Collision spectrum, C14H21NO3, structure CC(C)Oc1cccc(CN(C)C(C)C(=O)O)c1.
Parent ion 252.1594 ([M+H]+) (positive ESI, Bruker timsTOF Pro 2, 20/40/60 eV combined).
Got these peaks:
strong (>30%): 107.050 149.097
medium (5-30%): 77.040 79.055 252.160
CCS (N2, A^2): 163.4
